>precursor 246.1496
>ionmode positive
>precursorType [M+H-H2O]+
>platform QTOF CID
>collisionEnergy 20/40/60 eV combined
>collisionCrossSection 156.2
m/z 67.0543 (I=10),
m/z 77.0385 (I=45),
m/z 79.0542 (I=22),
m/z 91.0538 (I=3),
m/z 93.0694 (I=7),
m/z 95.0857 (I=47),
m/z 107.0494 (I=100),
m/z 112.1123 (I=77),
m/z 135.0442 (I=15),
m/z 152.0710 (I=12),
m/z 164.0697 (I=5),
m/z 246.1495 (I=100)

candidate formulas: C15H21NO3 (+2.8 ppm), C13H23F2NS (+3.7 ppm), C10H22ClN5O (+6.1 ppm); 9 CHNOPSFCl formulas within 10 ppm
formula: C15H21NO3
precursor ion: C15H20NO2+
diagnostic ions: 91.0538 = benzyl/tropylium; 77.0385 = phenyl
smiles: O=C(Cc1ccccc1O)NCC1CCCCC1O
